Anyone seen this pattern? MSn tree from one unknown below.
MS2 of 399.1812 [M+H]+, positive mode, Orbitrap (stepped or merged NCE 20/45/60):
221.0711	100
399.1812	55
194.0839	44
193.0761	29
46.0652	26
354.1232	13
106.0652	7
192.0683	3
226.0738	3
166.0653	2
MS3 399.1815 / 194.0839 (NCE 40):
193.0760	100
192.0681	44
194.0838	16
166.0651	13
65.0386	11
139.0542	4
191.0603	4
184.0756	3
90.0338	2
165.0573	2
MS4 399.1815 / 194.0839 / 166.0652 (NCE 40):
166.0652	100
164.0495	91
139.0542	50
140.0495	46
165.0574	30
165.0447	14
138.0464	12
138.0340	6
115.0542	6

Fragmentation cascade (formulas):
C24H23N4O2+, minus C11H13N2O2 gives C13H10N2+, minus CH2N gives C12H8N+
1. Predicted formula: C24H22N4O2
2. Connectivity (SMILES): CN(C)C(=O)Cc1ccc(NC(=O)c2ccc(-n3cnc4ccccc43)cc2)cc1
